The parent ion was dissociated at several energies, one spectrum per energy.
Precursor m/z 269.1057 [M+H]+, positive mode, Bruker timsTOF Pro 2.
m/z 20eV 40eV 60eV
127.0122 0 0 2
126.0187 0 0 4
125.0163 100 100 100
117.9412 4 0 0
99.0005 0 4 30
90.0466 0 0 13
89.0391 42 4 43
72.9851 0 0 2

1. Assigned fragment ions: 125.0163 C7H6Cl+, 90.0466 C7H6+, 89.0391 C7H5+
2. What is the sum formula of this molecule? C13H17ClN2O2
3. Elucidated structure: NC1CCN(C(=O)COCc2ccccc2Cl)C1
